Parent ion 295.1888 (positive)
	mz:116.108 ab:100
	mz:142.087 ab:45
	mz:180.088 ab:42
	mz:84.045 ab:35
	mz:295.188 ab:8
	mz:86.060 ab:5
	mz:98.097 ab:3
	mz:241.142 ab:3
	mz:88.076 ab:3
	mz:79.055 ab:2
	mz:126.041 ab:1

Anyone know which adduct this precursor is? [M+H]+
Neutral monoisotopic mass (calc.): 294.1804
Which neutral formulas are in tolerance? C10H23FN6O3 (-0.1 ppm), C18H27FS (-0.8 ppm), C13H22N6O2 (+3.7 ppm), C13H30N2OS2 (+5.3 ppm); 16 CHNOPSFCl formulas within 10 ppm
Identify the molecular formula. C13H22N6O2
Give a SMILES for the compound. n1nnn(CC2CC2)c1CNC(=O)N1CCCOCC1C
Instrument: Bruker timsTOF Pro 2
Which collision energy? stepped 20/40/60 eV
CCS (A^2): 170.9
